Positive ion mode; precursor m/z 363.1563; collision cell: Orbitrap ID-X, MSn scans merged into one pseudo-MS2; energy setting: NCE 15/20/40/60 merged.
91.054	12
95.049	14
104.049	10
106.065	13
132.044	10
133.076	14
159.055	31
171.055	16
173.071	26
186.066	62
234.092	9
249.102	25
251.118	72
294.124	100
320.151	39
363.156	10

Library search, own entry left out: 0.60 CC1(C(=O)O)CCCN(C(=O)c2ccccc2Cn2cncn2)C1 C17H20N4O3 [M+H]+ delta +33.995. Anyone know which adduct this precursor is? [M+H]+. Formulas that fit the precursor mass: C11H19F5N6O2 (+0.2 ppm), C19H18N6O2 (-0.3 ppm), C11H20ClFN10O (-1.1 ppm); 45 CHNOPSFCl formulas within 5 ppm. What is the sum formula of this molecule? C19H18N6O2. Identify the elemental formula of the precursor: C19H19N6O2+. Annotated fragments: 294.124 C17H16N3O2+; 251.118 C16H15N2O+; 186.066 C10H8N3O+. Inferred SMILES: NC(=O)N1CCc2cc(NC(=O)c3ccccc3Cn3cncn3)ccc21.
